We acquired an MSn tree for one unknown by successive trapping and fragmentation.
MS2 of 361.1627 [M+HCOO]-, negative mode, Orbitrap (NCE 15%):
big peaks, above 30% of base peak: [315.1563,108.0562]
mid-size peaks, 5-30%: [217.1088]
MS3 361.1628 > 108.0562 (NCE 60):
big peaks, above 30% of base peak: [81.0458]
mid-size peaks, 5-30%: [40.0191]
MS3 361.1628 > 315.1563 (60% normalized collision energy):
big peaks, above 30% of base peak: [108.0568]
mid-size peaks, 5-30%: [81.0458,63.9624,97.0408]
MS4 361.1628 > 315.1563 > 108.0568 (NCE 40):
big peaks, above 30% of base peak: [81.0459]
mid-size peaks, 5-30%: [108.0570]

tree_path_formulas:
C16H21N6O4- -(C11H15N3O4)-> C5H6N3-
C16H21N6O4- -(CH2O2)-> C15H19N6O2- -(C10H13N3O2)-> C5H6N3-
Q: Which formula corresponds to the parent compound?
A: C15H20N6O2
Q: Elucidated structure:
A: Cc1ncc(NC(=O)NC2CCCC2Oc2cnn(C)c2)cn1
